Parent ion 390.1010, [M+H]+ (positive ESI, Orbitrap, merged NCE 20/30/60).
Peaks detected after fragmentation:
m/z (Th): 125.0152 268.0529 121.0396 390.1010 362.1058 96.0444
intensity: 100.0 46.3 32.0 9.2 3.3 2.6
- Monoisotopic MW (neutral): 389.0931
- Molecular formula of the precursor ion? C22H17ClN3O2+
- MS2 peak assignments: 362.1058 C21H17ClN3O+; 268.0529 C16H11ClNO+; 125.0152 C7H6Cl+; 121.0396 C6H5N2O+
- Are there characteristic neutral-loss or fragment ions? 125.0152 = chlorobenzyl
- Best-fit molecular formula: C22H16ClN3O2
- To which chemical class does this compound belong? Indoles and derivatives / N-alkylindoles
- Which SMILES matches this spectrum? O=C(Nc1ccncc1)C(=O)c1cn(Cc2ccc(Cl)cc2)c2ccccc12
- Can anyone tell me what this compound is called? Indibulin
